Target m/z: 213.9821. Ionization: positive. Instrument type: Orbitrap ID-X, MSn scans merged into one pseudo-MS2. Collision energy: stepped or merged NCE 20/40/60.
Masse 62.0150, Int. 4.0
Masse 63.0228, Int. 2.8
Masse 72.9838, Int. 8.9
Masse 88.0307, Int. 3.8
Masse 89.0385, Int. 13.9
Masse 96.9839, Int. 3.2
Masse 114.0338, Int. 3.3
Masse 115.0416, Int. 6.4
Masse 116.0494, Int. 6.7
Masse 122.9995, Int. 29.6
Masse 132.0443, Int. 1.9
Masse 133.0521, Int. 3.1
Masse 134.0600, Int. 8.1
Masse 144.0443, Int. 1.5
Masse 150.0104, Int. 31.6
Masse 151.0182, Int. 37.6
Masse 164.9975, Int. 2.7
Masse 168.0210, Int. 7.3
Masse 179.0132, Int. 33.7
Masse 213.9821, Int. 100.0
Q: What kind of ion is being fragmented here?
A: [M+H]+
Q: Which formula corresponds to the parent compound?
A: C9H5Cl2NO
Q: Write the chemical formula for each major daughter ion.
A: 179.0132 C9H6ClNO+, 151.0182 C8H6ClN+, 150.0104 C8H5ClN+
Q: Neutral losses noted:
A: Cl (a chlorine radical) to 179.0132
Q: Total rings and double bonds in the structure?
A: 7
Q: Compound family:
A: Organoheterocyclic compounds > Quinolines and derivatives > Haloquinolines
Q: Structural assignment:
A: Oc1c(Cl)cc(Cl)c2cccnc12
Q: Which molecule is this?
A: chloroxine
